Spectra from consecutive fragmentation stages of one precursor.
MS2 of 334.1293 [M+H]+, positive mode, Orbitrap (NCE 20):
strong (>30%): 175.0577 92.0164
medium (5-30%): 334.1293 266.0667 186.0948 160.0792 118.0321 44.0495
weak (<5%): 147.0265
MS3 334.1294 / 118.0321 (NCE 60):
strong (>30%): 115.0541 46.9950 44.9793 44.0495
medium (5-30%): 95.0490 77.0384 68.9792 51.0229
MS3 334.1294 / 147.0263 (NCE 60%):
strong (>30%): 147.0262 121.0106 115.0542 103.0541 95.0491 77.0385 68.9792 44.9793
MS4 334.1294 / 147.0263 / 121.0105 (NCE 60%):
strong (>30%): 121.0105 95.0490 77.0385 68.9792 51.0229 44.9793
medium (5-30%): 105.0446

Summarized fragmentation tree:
C18H24NOS2+, minus C14H16S gives C4H8NOS+
C18H24NOS2+, minus C9H17NOS gives C9H7S+, minus C2H2 gives C7H5S+
{"formula": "C18H23NOS2", "smiles": "N(C(=O)CSC1CCCC1)C(C)Cc1csc2ccccc12"}
